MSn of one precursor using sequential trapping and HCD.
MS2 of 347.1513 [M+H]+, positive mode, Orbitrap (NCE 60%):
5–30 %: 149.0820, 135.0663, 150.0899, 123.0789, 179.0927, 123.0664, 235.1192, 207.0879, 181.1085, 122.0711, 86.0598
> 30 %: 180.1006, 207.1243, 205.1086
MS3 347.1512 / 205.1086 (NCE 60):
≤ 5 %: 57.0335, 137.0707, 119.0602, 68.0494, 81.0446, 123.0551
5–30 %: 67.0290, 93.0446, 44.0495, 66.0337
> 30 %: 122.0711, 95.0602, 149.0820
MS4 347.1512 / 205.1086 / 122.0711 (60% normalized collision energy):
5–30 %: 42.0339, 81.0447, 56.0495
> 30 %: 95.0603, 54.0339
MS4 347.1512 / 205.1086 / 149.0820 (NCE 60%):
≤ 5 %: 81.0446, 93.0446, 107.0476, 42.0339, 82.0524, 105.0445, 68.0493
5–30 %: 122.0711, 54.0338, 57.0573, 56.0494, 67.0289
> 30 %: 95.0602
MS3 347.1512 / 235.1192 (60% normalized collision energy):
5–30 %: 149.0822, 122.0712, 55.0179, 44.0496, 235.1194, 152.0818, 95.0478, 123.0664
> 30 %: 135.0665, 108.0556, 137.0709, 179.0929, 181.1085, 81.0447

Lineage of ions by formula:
C17H20FN4O3+, minus C7H7FO2 gives C10H13N4O+, minus C4H5NO gives C6H8N3+
C17H20FN4O3+, minus C7H7FO2 gives C10H13N4O+, minus C3H4O gives C7H9N4+
C17H20FN4O3+, minus C6H5FO gives C11H15N4O2+
{"formula": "C17H19FN4O3", "smiles": "CC(Oc1ccc(F)cc1)C(=O)Nc1cc(N2CCOCC2)ncn1"}
